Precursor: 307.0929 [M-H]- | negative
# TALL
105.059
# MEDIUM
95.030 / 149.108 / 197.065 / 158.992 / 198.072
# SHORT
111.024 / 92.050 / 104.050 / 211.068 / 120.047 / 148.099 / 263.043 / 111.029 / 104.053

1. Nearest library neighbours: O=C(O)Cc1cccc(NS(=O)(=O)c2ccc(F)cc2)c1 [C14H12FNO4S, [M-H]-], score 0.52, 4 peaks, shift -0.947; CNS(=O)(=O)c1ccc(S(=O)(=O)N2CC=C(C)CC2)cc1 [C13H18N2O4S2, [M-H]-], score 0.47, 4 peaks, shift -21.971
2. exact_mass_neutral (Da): 308.0995
3. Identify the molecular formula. C15H17FN2O2S
4. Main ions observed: 149.108 C9H13N2-; 105.059 C7H7N-; 95.030 C6H4F-
5. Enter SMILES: CN(C)Cc1cccc(NS(=O)(=O)c2cccc(F)c2)c1
6. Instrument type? Bruker timsTOF Pro 2
7. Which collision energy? 60 eV
8. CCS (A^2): 170.3
